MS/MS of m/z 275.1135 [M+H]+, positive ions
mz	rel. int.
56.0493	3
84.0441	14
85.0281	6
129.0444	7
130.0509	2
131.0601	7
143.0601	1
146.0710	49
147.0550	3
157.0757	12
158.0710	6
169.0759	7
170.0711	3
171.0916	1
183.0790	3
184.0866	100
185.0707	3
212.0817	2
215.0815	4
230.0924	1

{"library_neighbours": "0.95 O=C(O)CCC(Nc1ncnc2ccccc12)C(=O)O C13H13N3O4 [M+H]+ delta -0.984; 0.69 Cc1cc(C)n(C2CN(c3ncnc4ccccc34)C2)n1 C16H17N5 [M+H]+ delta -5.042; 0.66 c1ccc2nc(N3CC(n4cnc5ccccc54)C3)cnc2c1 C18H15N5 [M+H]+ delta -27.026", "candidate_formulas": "C11H16F2N4S (-0.5 ppm), C13H14N4O3 (-1.3 ppm), C9H18F3N2O2P (+1.5 ppm), C12H22Cl2F2 (-1.6 ppm), C10H20F2O4S (+4.3 ppm); 14 CHNOPSFCl formulas within 5 ppm", "formula": "C13H14N4O3", "neutral_losses": "C5H7NO3 (pyroglutamic acid) to 146.0710", "smiles": "NC(=O)CCC(Nc1ncnc2ccccc12)C(=O)O", "instrument": "Orbitrap ID-X", "collision_energy": "NCE 60%"}
